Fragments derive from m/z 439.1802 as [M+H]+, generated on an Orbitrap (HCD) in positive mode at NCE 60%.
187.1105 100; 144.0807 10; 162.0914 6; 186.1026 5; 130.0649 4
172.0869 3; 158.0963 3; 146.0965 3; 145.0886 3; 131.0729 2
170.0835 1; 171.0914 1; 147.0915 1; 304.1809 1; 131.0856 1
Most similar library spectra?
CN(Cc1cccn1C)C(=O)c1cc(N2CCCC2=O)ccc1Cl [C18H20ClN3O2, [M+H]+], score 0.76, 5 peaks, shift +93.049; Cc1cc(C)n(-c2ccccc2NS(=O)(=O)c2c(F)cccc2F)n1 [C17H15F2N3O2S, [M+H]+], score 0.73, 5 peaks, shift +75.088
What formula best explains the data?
C23H26N4O3S
How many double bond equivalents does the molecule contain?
13
Can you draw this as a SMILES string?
CC(=O)N1CCc2ccc(S(=O)(=O)Nc3cc(-c4cc(C)cc(C)c4)[nH]n3)cc2CC1
